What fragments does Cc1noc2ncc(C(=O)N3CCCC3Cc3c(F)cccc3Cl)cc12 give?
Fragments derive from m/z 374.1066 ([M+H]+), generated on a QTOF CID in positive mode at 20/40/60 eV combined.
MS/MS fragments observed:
# LARGE (above 30% of base peak)
161.0353 [C8H5N2O2+] 374.1074 [C19H18ClFN3O2+] 192.1137 [C10H14N3O+] 143.0066 [C7H5ClF+]
# MEDIUM (5-30%)
133.0404 134.0240 83.0608 106.0289 95.0605 78.0342 [C5H4N+] 105.0450 [C6H5N2+]
# SMALL (below 5%)
66.0340 [C4H4N+] 84.0814 [C5H10N+] 110.0601 [C6H8NO+] 166.1340
Collision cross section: 174.7
